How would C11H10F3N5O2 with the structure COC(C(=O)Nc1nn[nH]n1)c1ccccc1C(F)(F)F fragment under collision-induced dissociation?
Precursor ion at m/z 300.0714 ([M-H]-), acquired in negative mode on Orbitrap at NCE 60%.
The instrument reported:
<m_z>40.0065 41.9982 42.0094 68.0014 110.0107 145.0276 174.0302</m_z>
<I>58 71 100 38 61 33 40</I>
<ann>"" "CNO-" "" "" "C2N5O-" "C7H4F3-" ""</ann>
